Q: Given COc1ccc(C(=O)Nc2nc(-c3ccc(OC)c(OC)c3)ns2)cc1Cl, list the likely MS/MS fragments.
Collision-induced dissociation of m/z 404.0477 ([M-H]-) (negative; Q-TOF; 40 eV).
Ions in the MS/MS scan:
strong (>30%): 193.989 209.013
medium (5-30%): 150.983 235.042 346.005 374.000 388.015 389.023
Collision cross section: 203.5
